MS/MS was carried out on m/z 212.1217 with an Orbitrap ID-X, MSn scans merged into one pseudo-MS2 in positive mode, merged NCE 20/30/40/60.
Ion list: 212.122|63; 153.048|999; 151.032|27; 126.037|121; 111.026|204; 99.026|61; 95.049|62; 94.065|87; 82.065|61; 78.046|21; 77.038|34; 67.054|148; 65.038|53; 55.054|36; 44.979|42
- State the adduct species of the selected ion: [M+H]+
- Which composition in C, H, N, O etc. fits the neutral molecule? C10H17N3S
- Output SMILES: CCCNC1CCc2nc(N)sc2C1
